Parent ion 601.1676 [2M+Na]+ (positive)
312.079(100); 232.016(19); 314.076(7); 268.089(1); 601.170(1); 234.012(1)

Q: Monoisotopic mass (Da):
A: 289.0885
Q: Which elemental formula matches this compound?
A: C14H15N3O2S
Q: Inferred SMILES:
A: Cn1cc(-c2nc(C(=O)OC3(C4CC4)CC3)cs2)cn1
Q: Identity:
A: [1,1'-bi(cyclopropane)]-1-yl 2-(1-methyl-1H-pyrazol-4-yl)-1,3-thiazole-4-carboxylate
Q: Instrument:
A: Bruker timsTOF Pro 2
Q: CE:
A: 20/40/60 eV combined
Q: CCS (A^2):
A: 242.8
